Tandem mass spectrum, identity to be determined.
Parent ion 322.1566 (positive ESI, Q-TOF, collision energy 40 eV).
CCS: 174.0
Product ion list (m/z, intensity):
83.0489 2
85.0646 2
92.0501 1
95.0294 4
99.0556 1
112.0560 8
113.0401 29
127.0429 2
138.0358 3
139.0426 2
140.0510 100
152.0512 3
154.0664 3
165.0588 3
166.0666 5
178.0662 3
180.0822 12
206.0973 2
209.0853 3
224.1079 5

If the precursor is [M+H]+, then M = 322.1566 - 1.0073 = 321.1493 Da.
Searched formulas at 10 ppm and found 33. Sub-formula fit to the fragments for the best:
C9H20FN9OS -0.7 ppm, 98%
C16H20FN3O3 +1.4 ppm, 100%
C10H21FN7O2P +4.6 ppm, 98%
C9H17F2N9O2 +6.2 ppm, 100%
C12H16FN9O +9.8 ppm, 100%
Both C16H20FN3O3 and C9H17F2N9O2 annotate the same product ions, yet the formula is C16H20FN3O3 (+1.4 ppm, RDBE 8).
Key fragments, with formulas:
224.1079 C12H15FNO2+, loss of C4H6N2O
180.0822 C10H11FNO+, loss of C6H10N2O2
166.0666 C9H9FNO+, loss of C7H12N2O2
140.0510 C7H7FNO+, loss of C9H14N2O2
113.0401 C6H6FO+, loss of C10H15N3O2
112.0560 C6H7FN+, loss of C10H14N2O3
95.0294 C6H4F+, loss of C10H17N3O3
Hence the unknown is CCc1noc(CNc2cc(F)ccc2OCC2CCCO2)n1, corresponding to C16H20FN3O3.
